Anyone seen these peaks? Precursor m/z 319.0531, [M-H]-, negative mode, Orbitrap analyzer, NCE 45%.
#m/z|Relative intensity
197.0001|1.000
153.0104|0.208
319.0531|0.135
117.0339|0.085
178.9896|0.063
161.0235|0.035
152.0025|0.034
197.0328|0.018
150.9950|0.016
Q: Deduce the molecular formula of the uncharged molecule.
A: C17H14ClFO3
Q: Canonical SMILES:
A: O=C(C=Cc1ccc(Cl)c(O)c1)OCCc1ccc(F)cc1
Q: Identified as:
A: (E)-4-FLUOROPHENETHYL 3-(4-CHLORO-3-HYDROXYPHENYL)ACRYLATE
